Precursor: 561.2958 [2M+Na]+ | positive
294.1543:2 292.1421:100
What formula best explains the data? C16H19N3O. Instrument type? Bruker timsTOF Pro 2. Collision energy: 20 eV. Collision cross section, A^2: 237.6.
